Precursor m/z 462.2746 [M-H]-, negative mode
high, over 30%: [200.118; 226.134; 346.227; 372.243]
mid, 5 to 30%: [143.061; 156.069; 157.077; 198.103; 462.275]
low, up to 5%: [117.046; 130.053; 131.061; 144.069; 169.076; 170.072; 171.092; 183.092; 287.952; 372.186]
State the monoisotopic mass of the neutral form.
463.2835
Formula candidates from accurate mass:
C16H34F5N9O (+2.7 ppm), C28H37N3O3 (-3.5 ppm), C23H43ClFN3OS (+4.2 ppm), C29H35F2N3 (+4.3 ppm), C22H42ClF4NO2 (-4.6 ppm); 36 CHNOPSFCl formulas within 5 ppm
What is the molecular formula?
C28H37N3O3
Note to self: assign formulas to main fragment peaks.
372.243 C25H30N3-, 346.227 C23H28N3-, 226.134 C14H16N3-, 200.118 C12H14N3-, 198.103 C12H12N3-, 157.077 C10H9N2-, 156.069 C10H8N2-, 143.061 C9H7N2-
What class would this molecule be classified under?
Organoheterocyclic compounds / Benzimidazoles
Predicted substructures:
carboxylic acid, tertiary amine, benzene ring, piperidine, imidazole
Which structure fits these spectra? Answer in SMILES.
CCOCCn1c(C2CCN(CCc3ccc(C(C)(C)C(=O)O)cc3)CC2)nc2ccccc21
Structure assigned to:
Bilastine
MS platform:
Orbitrap ID-X, MSn scans merged into one pseudo-MS2
Which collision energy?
stepped or merged NCE 20/30/40/60
